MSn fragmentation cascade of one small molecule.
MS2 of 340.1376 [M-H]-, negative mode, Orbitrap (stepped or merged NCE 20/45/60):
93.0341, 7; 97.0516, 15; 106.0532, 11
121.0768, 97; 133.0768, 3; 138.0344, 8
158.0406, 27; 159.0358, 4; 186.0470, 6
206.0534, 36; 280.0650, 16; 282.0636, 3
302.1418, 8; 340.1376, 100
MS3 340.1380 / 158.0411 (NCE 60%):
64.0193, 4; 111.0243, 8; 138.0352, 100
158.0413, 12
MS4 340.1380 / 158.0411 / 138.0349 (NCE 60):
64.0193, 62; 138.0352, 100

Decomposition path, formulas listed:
C18H16F2N5-, minus C8H11FN4 gives C10H5FN-, minus FH gives C10H4N-
Which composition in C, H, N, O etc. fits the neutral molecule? C18H17F2N5
Proposed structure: Fc1cccc(F)c1-c1ccc(N2CCC(c3ncc[nH]3)CC2)nn1
